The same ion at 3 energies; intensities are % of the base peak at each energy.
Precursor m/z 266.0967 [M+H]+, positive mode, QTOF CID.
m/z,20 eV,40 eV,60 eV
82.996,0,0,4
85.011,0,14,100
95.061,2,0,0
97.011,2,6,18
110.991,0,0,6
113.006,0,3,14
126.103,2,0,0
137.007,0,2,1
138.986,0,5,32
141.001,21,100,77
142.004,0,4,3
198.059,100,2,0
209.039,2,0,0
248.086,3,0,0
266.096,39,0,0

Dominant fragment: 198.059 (C9H12NO2S+) at low energy, 85.011 (C4H5S+) at high energy.
FORMULA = C12H15N3O2S
SMILES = CN(CCn1cccn1)Cc1ccsc1C(=O)O
